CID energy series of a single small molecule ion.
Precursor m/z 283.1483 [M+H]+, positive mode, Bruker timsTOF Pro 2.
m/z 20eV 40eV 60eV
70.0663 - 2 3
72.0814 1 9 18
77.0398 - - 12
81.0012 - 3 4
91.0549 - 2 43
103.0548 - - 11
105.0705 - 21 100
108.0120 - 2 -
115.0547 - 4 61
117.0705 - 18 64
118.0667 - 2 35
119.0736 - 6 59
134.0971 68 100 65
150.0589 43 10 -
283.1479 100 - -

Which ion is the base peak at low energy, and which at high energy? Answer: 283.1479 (C14H23N2O2S+) and 105.0705 (C8H9+), respectively.
1. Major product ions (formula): 150.0589 C5H12NO2S+; 134.0971 C9H12N+; 119.0736 C8H9N+; 118.0667 C8H8N+; 117.0705 C9H9+; 115.0547 C9H7+; 105.0705 C8H9+; 103.0548 C8H7+
2. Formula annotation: C14H22N2O2S
3. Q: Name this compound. N-[2-methyl-2-(1,2,3,4-tetrahydroisoquinolin-2-yl)propyl]methanesulfonamide
4. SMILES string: CC(C)(CNS(C)(=O)=O)N1CCc2ccccc2C1
